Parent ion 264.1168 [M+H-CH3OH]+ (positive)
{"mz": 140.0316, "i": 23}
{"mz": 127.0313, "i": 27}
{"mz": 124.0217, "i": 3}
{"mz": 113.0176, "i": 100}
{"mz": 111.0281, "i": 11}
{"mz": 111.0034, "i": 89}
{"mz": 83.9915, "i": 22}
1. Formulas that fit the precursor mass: C14H21N3O2S (+1.0 ppm), C9H22ClN7S (+3.9 ppm), C11H19F2N3O4 (+4.7 ppm), C14H18FN3O3 (+8.5 ppm); 23 CHNOPSFCl formulas within 10 ppm
2. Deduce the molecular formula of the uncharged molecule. C14H21N3O2S
3. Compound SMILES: COC(C(=O)N1CCCN(c2nccs2)CC1)C1CC1
4. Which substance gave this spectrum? 2-cyclopropyl-2-methoxy-1-[4-(1,3-thiazol-2-yl)-1,4-diazepan-1-yl]ethan-1-one
5. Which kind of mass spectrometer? Bruker timsTOF Pro 2
6. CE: 60 eV
7. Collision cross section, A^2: 151.8
